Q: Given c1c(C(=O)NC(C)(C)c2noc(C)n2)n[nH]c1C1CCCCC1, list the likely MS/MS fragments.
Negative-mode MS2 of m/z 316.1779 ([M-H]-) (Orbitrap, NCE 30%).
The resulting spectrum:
41.014	5
83.025	100
122.072	5
256.156	12
